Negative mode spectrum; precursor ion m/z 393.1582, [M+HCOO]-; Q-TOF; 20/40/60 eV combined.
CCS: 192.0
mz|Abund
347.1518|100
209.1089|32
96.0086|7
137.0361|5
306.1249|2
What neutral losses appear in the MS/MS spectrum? CH2O2 (formic acid from the adduct) to 347.1518. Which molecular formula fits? C17H21FN4O3. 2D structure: COc1cc(N2CCN(C(=O)NCc3cc(C)no3)CC2)ccc1F. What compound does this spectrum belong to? 4-(4-fluoro-3-methoxyphenyl)-N-[(3-methyl-1,2-oxazol-5-yl)methyl]piperazine-1-carboxamide.
